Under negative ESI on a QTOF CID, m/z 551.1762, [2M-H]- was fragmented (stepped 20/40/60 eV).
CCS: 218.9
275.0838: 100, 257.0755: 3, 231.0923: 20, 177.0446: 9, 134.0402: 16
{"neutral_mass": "276.0910", "formula": "C14H13FN2O3", "groups": "carboxylic acid; amide; benzene ring; indole; pyrrolidine; aryl fluoride", "smiles": "O=C(O)C1CCN(C(=O)c2cc3cc(F)ccc3[nH]2)C1"}
